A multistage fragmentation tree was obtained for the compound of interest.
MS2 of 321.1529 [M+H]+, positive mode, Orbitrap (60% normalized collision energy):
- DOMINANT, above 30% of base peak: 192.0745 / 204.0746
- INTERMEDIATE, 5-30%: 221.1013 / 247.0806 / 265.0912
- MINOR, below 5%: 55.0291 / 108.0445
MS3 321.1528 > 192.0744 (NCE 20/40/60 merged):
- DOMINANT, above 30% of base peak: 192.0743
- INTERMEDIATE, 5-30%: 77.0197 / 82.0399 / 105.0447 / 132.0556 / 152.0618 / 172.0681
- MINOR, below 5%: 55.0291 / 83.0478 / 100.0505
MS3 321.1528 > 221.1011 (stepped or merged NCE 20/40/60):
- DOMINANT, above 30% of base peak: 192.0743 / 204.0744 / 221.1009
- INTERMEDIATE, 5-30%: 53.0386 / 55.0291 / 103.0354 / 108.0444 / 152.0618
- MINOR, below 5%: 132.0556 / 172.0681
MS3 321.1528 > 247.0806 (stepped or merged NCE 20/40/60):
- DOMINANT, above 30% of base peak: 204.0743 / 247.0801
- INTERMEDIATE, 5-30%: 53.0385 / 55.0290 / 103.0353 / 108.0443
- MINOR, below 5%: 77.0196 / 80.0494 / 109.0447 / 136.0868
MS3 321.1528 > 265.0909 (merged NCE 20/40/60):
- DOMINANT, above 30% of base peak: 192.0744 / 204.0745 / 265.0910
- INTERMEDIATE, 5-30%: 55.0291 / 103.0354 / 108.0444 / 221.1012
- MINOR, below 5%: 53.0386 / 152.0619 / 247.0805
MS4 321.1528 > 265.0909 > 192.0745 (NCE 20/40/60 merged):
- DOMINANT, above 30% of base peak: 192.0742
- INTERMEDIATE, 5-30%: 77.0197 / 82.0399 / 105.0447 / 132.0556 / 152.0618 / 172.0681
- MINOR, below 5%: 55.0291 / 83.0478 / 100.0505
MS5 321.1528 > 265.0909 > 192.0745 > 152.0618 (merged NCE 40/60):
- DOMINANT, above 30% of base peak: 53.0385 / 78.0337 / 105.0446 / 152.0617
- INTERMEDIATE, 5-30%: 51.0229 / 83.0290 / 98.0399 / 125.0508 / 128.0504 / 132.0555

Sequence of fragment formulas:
C13H20F3N4O2+ -(C6H11NO2)-> C7H9F3N3+
C13H20F3N4O2+ -(C5H8O2)-> C8H12F3N4+
C13H20F3N4O2+ -(C4H10O)-> C9H10F3N4O+
C13H20F3N4O2+ -(C4H8)-> C9H12F3N4O2+ -(C2H3NO2)-> C7H9F3N3+ -(F2H2)-> C7H7FN3+
1. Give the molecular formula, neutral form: C13H19F3N4O2
2. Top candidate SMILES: CC(C)(C)OC(=O)NCc1nnc2n1CC(C(F)(F)F)CC2
